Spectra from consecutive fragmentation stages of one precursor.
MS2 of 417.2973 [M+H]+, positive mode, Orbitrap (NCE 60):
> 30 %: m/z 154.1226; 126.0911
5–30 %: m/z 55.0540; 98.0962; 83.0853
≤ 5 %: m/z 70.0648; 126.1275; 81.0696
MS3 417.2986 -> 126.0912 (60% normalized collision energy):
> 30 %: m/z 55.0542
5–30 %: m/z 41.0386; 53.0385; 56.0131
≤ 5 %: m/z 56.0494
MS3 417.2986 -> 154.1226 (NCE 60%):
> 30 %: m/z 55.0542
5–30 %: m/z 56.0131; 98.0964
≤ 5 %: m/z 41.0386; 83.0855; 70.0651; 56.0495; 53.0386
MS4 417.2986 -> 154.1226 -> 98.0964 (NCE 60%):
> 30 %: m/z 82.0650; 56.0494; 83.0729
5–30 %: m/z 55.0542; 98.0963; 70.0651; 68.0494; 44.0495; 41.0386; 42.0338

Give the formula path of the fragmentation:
C22H37N6O2+ -(C15H25N5O)-> C7H12NO+
C22H37N6O2+ -(C13H21N5O)-> C9H16NO+ -(C3H4O)-> C6H12N+
formula	C22H36N6O2
smiles	NC(=O)C1CCN(c2nnc(C3CCCC3)n2CCC(=O)N2CCCCCC2)CC1
